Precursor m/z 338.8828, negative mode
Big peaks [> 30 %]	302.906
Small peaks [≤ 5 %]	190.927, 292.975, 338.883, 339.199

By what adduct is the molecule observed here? [M+Cl]-. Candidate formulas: C12HCl2F3S (+1.9 ppm), C5H9Cl2F2O2PS2 (+2.4 ppm), C6H3Cl2FN2O5S (+3.4 ppm), C6H6Cl2N2O4S2 (-4.0 ppm), C8Cl2FN4O2P (+4.6 ppm); 10 CHNOPSFCl formulas within 5 ppm. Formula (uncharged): C6H6Cl2N2O4S2. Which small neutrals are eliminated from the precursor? ClH (hydrogen chloride) to 302.906. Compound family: Benzenesulfonamides. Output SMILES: O=S(N)(=O)c1cc(S(N)(=O)=O)cc(Cl)c1Cl. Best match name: dichlorphenamide. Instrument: Orbitrap ID-X. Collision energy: NCE 15.
